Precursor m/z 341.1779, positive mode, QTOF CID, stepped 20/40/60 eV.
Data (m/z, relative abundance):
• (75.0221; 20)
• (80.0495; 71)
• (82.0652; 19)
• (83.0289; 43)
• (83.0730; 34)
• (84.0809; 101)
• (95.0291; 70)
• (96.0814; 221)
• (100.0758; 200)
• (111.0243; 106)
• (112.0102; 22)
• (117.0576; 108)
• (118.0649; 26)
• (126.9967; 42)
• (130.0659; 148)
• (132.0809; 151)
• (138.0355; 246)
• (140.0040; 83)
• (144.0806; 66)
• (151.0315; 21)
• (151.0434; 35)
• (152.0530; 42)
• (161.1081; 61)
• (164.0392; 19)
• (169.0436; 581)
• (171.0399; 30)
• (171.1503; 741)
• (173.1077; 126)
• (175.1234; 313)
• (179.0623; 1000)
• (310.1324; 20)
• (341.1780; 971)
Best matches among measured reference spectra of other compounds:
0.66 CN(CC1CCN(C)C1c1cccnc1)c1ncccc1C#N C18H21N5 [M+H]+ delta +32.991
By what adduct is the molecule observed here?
[M+H]+
Q: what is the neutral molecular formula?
C19H21FN4O
Structural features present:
tertiary amine, benzene ring, pyridine, pyrrolidine, aryl fluoride
What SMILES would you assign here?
c1ccc(C2C(CN(C)c3nc4cc(F)ccc4o3)CCN2C)cn1
